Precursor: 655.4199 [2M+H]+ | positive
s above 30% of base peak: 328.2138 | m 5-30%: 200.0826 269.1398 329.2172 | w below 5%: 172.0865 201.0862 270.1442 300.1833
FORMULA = C18H25N5O
SMILES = CCN(C)C1CCN(C(=O)c2cccc(Nc3cnn(C)c3)c2)C1
INSTRUMENT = Bruker timsTOF Pro 2
COLLISION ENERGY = stepped 20/40/60 eV
CCS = 248.3
